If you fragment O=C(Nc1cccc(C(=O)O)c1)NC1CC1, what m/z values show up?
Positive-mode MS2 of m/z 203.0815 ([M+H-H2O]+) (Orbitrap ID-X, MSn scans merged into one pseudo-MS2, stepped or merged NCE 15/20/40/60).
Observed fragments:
63.023: 8 / 65.038: 4 / 77.038: 4 / 89.038: 28 / 91.054: 4 / 95.049: 4 / 115.054: 28 / 116.049: 70 / 171.055: 51 / 189.066: 100 / 203.082: 4
